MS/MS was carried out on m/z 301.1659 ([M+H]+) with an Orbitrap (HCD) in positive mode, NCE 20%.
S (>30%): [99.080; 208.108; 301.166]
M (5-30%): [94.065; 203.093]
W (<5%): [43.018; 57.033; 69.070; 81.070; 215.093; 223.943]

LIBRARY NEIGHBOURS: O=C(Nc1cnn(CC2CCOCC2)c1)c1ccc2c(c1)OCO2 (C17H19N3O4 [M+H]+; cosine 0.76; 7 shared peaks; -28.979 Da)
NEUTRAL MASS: 300.1586
FORMULA: C16H20N4O2
PRECURSOR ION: C16H21N4O2+
FRAGMENTS: 208.108 C10H14N3O2+, 203.093 C10H11N4O+, 99.080 C6H11O+, 94.065 C6H8N+, 81.070 C6H9+, 69.070 C5H9+
SMILES: O=C(Nc1ccccc1)Nc1cnn(CC2CCOCC2)c1
